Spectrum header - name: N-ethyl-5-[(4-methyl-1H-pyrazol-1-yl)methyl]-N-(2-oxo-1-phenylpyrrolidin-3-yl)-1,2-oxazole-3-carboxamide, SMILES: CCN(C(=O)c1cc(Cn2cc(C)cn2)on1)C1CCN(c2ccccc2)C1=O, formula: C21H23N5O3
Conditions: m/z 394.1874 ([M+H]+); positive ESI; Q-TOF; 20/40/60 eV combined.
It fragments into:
(84.0809 15) <C5H10N+>;(104.0498 10) <C7H6N+>;(106.0654 16) <C7H8N+>;(132.0811 13) <C9H10N+>;(160.0764 28) <C10H10NO+>;(203.1186 100) <C12H15N2O+>;(231.1135 22) <C13H15N2O2+>;(394.1879 49) <C21H24N5O3+>
